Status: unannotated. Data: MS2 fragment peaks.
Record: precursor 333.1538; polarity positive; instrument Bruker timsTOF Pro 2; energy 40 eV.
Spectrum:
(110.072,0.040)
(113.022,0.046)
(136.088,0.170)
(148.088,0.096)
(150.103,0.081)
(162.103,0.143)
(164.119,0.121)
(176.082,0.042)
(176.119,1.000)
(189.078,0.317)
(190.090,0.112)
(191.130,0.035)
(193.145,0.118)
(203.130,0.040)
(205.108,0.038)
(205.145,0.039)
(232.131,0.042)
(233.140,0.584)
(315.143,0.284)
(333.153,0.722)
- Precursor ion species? [M+H]+
- Which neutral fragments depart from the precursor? H2O (water) to 315.143
- Identify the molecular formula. C14H19F3N4O2
- What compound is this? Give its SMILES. O=C(COCC(F)(F)F)N1CCCC(c2nnc3n2CCC3)C1
- Identity: 1-(3-{5H,6H,7H-pyrrolo[2,1-c][1,2,4]triazol-3-yl}piperidin-1-yl)-2-(2,2,2-trifluoroethoxy)ethan-1-one
